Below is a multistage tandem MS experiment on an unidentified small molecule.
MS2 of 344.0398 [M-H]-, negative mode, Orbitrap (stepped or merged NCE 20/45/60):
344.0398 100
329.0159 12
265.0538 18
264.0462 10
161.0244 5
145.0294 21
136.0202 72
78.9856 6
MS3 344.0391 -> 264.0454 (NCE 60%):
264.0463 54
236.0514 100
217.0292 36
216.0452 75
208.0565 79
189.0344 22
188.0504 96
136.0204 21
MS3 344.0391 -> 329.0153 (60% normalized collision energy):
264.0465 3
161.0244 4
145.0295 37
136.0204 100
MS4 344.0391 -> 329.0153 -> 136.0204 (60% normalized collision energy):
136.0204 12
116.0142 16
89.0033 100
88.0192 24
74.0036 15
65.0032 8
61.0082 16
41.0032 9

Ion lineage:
C17H11FNO4S- -(CH4O2S)-> C16H7FNO2-
C17H11FNO4S- -(CH3)-> C16H8FNO4S- -(C9H5O3S)-> C7H3FNO-
What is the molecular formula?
C17H12FNO4S
Predicted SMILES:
c1cc(Oc2cc(F)cc(C#N)c2)c2c(c1S(C)(=O)=O)C(=O)CC2
